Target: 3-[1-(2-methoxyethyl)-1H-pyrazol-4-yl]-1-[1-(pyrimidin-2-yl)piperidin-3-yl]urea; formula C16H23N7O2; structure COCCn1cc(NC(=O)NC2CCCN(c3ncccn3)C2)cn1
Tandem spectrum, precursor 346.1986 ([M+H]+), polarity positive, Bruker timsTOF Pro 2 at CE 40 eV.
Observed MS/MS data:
moz <- c(108.057, 134.072, 136.052, 142.099, 162.104, 168.078, 205.110)
h <- c(171, 231, 63, 79, 999, 62, 158)
label <- c("C5H6N3+", "C7H8N3+", "C6H6N3O+", "C6H12N3O+", "C9H12N3+", "C7H10N3O2+", "C10H13N4O+")
CCS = 181.9
